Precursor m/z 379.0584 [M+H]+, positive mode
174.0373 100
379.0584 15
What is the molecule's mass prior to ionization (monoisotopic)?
378.0508
Based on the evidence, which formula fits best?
C17H15FN2O3S2
PRECURSOR_FORMULA:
C17H16FN2O3S2+
Can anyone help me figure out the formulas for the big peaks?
174.0373 C10H8NS+
What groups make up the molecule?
methoxy, sulfonamide, benzene ring, pyridine, thiophene, aryl fluoride
SMILES:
COc1ccc(F)cc1S(=O)(=O)NCc1cccnc1-c1ccsc1
Which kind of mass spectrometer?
Orbitrap ID-X
Collision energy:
NCE 30%
